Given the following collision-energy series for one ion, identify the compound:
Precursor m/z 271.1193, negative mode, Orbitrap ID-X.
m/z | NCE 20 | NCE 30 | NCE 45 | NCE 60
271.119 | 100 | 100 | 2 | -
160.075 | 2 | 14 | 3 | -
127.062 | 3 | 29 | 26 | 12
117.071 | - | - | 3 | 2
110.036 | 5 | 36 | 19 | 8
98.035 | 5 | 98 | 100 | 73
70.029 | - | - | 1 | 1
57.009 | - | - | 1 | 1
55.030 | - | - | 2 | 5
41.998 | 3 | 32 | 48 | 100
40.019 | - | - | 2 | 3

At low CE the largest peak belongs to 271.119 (C14H15N4O2-); by high CE, 41.998 (CNO-) is largest.
Determine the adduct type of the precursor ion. [M-H]-
Predicted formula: C14H16N4O2
Resolved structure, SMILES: O=C(NCCc1n[nH]c(=O)[nH]1)C1CC1c1ccccc1
